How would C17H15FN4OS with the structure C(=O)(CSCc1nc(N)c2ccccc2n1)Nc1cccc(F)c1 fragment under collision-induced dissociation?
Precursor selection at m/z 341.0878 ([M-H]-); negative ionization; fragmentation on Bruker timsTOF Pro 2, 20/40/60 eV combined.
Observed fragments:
strong (>30%): 110.0412 [C6H5FN-] 182.0079 [C8H5FNOS-] 188.0290 [C9H6N3S-]
medium (5-30%): 117.0461 142.0408 [C8H4N3-] 149.0278 155.0490 158.0729 [C9H8N3-] 161.0173 162.0021 [C8H4NOS-] 307.1006 341.0886 [C17H14FN4OS-]
